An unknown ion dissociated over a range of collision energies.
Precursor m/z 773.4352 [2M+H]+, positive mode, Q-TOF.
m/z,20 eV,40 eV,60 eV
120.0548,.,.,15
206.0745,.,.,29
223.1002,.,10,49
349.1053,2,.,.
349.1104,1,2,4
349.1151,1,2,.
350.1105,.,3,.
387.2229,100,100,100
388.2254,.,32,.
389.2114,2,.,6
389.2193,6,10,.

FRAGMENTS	387.2229 C21H31N4OS+; 223.1002 C10H15N4S+; 206.0745 C10H12N3S+; 120.0548 C6H6N3+
FORMULA	C21H30N4OS
SMILES	CSCCC(NC(=O)C1CCC2CCCCC2C1)c1nnc2ccccn12
